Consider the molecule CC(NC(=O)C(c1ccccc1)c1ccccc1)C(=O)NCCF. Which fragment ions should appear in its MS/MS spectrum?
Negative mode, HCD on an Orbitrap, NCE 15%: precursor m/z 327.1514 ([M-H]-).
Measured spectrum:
>30%: 139.0508 [C6H7N2O2-], 159.0568, 167.0860 [C13H11-] | 5-30%: 327.1506 [C19H20FN2O2-] | <5%: 307.1445 [C19H19N2O2-]
